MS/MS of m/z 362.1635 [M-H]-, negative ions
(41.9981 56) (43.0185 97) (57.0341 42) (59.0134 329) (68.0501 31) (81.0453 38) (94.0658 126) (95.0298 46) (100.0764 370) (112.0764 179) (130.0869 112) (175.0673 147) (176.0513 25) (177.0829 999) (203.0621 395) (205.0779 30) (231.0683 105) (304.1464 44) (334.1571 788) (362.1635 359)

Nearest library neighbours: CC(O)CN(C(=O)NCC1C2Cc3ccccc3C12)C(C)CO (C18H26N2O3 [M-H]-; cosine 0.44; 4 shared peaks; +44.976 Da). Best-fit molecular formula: C17H22FN5O3. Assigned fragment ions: 175.0673 C10H8FN2-, 112.0764 C6H10NO-, 100.0764 C5H10NO-, 94.0658 C6H8N-, 59.0134 C2H3O2-. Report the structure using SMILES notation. Cc1c(NC(=O)N2CC(C)OC(CO)C2)nnn1Cc1cccc(F)c1. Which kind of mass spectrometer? Orbitrap ID-X. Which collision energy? 20% (normalized).
